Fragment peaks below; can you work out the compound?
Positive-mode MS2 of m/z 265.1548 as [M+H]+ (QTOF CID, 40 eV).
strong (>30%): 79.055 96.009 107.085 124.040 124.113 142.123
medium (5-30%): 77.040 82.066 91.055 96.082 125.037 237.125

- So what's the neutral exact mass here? 264.1474
- Ion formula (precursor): C14H21N2O3+
- Suggest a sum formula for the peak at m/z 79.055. C6H7+
- Seeing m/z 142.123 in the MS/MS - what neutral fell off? C6H5NO2
- So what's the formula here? C14H20N2O3
- Degree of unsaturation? 6
- Identify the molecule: 6-(3-ethyl-1,2-oxazole-4-carbonyl)-2-oxa-6-azaspiro[4.5]decane
- Structure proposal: CCc1nocc1C(=O)N1CCCCC12CCOC2
